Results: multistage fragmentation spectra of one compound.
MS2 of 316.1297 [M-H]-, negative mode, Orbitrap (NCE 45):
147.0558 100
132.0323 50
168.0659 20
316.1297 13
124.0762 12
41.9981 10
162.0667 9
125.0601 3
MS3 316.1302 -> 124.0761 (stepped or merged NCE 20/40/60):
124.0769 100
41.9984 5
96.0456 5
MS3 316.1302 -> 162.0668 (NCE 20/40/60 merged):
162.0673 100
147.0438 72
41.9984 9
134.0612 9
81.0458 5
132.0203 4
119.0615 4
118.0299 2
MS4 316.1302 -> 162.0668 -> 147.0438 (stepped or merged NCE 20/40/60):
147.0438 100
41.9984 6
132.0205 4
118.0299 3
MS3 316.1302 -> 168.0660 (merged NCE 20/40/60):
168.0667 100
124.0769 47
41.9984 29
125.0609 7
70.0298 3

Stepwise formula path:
C16H18N3O4- -(C9H8N2O3)-> C7H10NO-
C16H18N3O4- -(C8H10O3)-> C8H8N3O- -(CH3)-> C7H5N3O-
C16H18N3O4- -(C8H8N2O)-> C8H10NO3-
formula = C16H19N3O4
smiles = Cn1cc(C(=O)NC2CCC(C(=O)O)CC2)c(-c2ccco2)n1
